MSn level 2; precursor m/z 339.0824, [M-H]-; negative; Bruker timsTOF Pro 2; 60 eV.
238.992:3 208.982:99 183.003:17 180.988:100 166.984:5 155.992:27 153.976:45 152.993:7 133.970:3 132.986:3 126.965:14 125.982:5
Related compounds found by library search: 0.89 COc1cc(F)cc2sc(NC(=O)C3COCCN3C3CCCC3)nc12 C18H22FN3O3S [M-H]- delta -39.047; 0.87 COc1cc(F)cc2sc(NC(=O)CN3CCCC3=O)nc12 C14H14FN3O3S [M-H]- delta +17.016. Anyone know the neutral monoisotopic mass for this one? 340.0893. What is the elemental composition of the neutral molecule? C15H17FN2O4S. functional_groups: amide, methoxy, benzene ring, thiazole, aryl fluoride. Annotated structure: COc1cc(F)cc2sc(NC(=O)COCC3CCOC3)nc12.
